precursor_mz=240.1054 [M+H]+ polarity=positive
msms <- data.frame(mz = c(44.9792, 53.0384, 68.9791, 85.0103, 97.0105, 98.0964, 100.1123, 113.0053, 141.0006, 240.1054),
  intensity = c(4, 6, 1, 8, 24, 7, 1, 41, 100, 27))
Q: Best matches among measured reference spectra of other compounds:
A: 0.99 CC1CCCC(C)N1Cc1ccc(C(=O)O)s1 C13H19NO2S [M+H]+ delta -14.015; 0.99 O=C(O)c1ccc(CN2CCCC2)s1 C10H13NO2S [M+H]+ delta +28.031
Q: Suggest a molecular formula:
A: C12H17NO2S
Q: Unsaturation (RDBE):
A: 5
Q: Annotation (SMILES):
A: CC1CCCCN1Cc1ccc(C(=O)O)s1
Q: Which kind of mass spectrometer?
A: Orbitrap ID-X
Q: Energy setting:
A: stepped or merged NCE 20/30/60
